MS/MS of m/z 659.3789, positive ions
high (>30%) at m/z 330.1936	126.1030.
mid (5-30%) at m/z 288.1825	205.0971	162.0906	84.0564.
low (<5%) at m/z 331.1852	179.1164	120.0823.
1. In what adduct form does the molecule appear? [2M+H]+
2. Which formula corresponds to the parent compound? C17H23N5O2
3. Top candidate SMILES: C(C)(=O)Nc1ccc(CCNC(=O)Nc2cnn(C(C)C)c2)cc1
4. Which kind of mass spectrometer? Bruker timsTOF Pro 2
5. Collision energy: stepped 20/40/60 eV
6. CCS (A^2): 256.3
